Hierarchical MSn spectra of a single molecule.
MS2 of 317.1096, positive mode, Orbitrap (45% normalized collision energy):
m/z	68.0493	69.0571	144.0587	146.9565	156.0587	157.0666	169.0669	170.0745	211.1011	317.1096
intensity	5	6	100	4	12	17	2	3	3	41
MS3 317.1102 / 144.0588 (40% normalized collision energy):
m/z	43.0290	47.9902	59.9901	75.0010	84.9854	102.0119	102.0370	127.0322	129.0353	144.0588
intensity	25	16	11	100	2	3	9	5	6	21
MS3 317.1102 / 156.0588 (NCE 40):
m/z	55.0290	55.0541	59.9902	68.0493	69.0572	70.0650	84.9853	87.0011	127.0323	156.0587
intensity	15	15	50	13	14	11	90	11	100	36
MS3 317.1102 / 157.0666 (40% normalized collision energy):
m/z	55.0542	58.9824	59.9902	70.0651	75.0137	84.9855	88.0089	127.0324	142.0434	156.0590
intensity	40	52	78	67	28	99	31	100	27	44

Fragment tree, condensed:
C12H21N4O2S2+, minus C7H11NO2S gives C5H10N3S+
C12H21N4O2S2+, minus C6H11NO2S gives C6H10N3S+
C12H21N4O2S2+, minus C6H10NO2S gives C6H11N3S+
What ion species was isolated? [M+H]+. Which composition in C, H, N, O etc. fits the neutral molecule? C12H20N4O2S2. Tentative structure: s1c(C(C)C)nnc1N1CCN(S(=O)(=O)C2CC2)CC1.
